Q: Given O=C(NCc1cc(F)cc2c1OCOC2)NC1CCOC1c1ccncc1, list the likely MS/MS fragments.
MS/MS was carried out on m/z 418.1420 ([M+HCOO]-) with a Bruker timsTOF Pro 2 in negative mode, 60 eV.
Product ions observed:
```
60.048 / 93
78.034 / 411 [C5H4N-]
78.038 / 167
92.051 / 43
95.030 / 136 [C6H4F-]
106.029 / 79 [C6H4NO-]
116.052 / 81
117.045 / 58 [C7H5N2-]
123.025 / 85 [C7H4FO-]
125.040 / 962 [C7H6FO-]
137.041 / 65 [C8H6FO-]
150.036 / 510 [C8H5FNO-]
152.051 / 999 [C8H7FNO-]
153.036 / 498 [C8H6FO2-]
178.030 / 696
```
Ion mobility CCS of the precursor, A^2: 196.9
